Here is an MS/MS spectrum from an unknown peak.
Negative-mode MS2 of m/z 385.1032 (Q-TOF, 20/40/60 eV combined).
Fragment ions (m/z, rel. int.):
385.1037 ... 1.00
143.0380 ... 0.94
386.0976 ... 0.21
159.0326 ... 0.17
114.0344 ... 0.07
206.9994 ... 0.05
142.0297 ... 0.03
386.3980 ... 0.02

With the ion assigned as [M-H]-, the free molecule has mass 385.1032 + 1.0073 = 386.1105.
Of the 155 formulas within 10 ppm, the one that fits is C20H19FN2O3S (+1.1 ppm, RDBE 12).
Product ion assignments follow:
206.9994 C9H5NO3S-, loss of C11H13FN
143.0380 C9H5NO-, loss of C11H13FNO2S
142.0297 C9H4NO-, loss of C11H14FNO2S
114.0344 C8H4N-, loss of C12H14FNO3S
These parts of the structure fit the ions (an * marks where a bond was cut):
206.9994 *S(=O)(=O)c1ccc2[nH]c(=O)ccc2c1
143.0380 *c1ccc2[nH]c(=O)ccc2c1
142.0297 *c1ccc2[nH]c(=O)ccc2c1
Which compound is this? 6-({2-[(4-fluorophenyl)methyl]pyrrolidin-1-yl}sulfonyl)-1,2-dihydroquinolin-2-one, C20H19FN2O3S, SMILES c1cc(CC2CCCN2S(=O)(=O)c2ccc3[nH]c(=O)ccc3c2)ccc1F.
